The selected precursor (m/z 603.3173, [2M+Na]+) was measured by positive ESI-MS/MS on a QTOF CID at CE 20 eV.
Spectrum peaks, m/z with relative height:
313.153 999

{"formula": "C16H22N2O3", "fragments": "313.153 C16H22N2NaO3+"}
